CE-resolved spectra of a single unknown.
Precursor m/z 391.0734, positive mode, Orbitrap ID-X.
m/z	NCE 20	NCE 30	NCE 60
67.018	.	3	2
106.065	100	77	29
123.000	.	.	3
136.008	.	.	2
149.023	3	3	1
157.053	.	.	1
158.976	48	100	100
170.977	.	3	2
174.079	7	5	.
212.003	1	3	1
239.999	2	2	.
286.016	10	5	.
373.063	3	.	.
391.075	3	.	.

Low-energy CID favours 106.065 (C7H8N+), whereas high-energy CID favours 158.976 (C7H5Cl2+).
1. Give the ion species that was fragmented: [M+H]+
2. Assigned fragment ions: 158.976 C7H5Cl2+; 106.065 C7H8N+
3. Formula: C18H16Cl2N4O2
4. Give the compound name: SCD inhibitor 1
5. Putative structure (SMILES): Cc1c(C(=O)Nc2ccc(CO)cc2)nnn1Cc1ccc(Cl)c(Cl)c1
